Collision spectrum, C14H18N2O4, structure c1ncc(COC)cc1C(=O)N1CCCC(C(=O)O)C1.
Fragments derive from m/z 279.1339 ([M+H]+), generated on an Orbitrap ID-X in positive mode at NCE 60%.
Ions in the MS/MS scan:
s >30% at m/z 93.0571, 94.0649, 108.0442, 122.0599, 152.0707.
m 5-30% at m/z 92.0493, 121.0521, 150.0550.
